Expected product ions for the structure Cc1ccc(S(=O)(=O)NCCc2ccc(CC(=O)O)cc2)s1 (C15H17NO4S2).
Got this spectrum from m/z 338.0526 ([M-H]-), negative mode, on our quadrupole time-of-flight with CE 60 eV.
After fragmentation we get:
mass|RelativeIntensity
77.964|1.00
132.082|0.30
97.011|0.17
119.053|0.15
64.969|0.09
197.030|0.07
Ion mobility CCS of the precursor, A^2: 191.1
